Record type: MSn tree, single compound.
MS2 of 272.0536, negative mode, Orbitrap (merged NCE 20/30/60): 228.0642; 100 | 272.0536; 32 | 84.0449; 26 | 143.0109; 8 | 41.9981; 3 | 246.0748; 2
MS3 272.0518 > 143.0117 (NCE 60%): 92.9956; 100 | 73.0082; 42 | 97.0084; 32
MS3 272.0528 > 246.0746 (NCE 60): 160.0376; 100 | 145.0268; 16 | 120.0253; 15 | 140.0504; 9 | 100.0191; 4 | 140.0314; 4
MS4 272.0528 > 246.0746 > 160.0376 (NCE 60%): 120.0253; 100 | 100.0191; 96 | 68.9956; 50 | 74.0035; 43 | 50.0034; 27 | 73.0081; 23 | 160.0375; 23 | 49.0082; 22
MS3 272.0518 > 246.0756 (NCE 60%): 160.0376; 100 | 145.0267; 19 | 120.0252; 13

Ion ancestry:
C12H9F3NO3- -(C5H7NO3)-> C7H2F3-
Ionization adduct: [M-H]-. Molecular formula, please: C12H10F3NO3. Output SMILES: O=C(O)c1cc(N2CCCC2=O)cc(C(F)(F)F)c1.
